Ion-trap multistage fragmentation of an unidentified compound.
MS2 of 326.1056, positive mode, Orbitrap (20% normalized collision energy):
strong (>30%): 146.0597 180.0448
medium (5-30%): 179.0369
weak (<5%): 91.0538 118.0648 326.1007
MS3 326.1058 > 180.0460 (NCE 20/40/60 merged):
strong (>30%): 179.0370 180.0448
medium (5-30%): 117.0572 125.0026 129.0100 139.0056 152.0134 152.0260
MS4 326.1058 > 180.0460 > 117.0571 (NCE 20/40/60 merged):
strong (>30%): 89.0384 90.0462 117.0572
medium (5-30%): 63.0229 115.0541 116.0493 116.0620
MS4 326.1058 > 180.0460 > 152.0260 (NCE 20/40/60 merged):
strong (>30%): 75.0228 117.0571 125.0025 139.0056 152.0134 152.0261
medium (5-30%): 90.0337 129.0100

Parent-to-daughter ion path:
C18H17ClN3O+ -(C9H8NO)-> C9H9ClN2+ -(CH2ClN)-> C8H7N+
C18H17ClN3O+ -(C9H8NO)-> C9H9ClN2+ -(CH2N)-> C8H7ClN+
adduct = [M+H]+
formula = C18H16ClN3O
smiles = COc1ccccc1C(C#N)N1CCC(c2ccc(Cl)cc2)=N1
